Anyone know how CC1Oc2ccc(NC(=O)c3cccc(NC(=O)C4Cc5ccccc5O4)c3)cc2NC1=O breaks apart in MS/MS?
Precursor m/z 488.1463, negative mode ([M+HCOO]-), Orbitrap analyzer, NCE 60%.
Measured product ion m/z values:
high (above 30% of base peak): m/z 119.050; 226.074; 240.077; 242.093; 268.108; 278.093; 296.103
mid (5-30%): m/z 133.053; 135.056; 148.027; 148.064; 160.040; 175.051; 224.058; 252.077; 253.097; 254.093; 268.073
